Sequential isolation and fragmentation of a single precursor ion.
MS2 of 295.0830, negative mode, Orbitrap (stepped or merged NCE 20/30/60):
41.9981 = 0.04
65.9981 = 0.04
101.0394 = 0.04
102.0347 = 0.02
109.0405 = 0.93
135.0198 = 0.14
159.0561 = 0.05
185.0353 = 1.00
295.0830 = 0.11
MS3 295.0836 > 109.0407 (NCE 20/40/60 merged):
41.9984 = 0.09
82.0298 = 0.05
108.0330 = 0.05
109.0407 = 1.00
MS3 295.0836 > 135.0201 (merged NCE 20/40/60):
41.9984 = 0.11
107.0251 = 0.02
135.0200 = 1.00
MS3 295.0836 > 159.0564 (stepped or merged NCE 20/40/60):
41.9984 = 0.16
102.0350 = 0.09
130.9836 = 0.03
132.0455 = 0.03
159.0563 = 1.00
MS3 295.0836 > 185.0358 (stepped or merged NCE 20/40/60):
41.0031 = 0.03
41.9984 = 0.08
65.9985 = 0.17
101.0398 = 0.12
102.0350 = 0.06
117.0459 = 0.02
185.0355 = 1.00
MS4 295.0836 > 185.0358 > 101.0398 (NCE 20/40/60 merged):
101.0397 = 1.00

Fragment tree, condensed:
C15H11N4O3- -(C10H6N2O2)-> C5H5N2O-
C15H11N4O3- -(C9H8N2O)-> C6H3N2O2-
C15H11N4O3- -(C6H4N2O2)-> C9H7N2O-
C15H11N4O3- -(C5H6N2O)-> C10H5N2O2-
{"adduct": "[M-H]-", "formula": "C15H12N4O3", "smiles": "O=C(Cc1n[nH]c(=O)c2ccccc12)Nc1ccc[nH]c1=O"}
